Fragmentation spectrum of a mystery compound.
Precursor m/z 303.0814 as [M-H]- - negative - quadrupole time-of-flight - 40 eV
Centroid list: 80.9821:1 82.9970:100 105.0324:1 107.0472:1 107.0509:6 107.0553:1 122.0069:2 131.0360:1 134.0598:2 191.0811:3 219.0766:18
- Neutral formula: C15H16N2O3S
- What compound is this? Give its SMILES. COc1cccc(CNC(=O)CNC(=O)c2cccs2)c1
